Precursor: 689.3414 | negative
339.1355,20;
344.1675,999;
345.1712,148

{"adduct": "[2M-H]-", "formula": "C20H24FNO3", "instrument": "Bruker timsTOF Pro 2", "collision_energy": "20 eV", "ccs": "257.3"}
